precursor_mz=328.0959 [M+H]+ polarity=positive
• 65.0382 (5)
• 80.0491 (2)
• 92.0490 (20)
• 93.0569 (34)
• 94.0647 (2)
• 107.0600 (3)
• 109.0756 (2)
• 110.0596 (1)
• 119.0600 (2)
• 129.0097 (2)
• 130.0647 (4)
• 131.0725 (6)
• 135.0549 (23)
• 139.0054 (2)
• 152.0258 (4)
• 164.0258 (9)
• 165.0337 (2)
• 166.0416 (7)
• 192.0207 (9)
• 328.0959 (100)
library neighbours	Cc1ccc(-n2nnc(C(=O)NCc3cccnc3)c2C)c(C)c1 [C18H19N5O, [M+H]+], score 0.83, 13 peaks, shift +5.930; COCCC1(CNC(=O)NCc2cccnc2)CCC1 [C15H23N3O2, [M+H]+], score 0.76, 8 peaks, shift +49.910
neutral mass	327.0887
formula	C16H14ClN5O
smiles	Cc1c(C(=O)NCc2cccnc2)nnn1-c1cccc(Cl)c1
instrument	Orbitrap ID-X
collision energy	merged NCE 15/20/30/60
